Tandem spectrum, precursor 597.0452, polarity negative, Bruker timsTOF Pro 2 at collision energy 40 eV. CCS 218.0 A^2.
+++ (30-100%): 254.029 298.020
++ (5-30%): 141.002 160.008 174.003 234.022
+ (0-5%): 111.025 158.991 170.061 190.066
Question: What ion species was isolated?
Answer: [2M-H]-
Question: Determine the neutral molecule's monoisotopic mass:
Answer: 299.0264
Question: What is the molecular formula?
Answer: C12H10FNO5S
Question: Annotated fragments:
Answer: 298.020 C12H9FNO5S-; 254.029 C11H9FNO3S-; 174.003 C6H5FNO2S-; 160.008 C5H6NO3S-; 141.002 C6H5O2S-
Question: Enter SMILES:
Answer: O=C(O)c1ccc(F)c(S(=O)(=O)NCc2ccco2)c1
